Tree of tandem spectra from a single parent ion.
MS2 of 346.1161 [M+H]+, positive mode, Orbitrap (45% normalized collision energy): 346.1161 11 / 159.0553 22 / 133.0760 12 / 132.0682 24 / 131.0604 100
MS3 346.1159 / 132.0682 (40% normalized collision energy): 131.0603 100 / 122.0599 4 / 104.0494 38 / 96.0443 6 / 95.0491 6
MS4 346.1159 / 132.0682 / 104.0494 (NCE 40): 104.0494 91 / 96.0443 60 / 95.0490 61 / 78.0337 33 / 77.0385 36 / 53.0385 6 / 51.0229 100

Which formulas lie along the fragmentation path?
C18H15F3N3O+, minus C10H7F3NO gives C8H8N2+, minus CH2N gives C7H6N+
State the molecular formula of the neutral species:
C18H14F3N3O
SMILES:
c1ccnc2[nH]cc(CC(=O)N3CCc4c3cccc4C(F)(F)F)c12
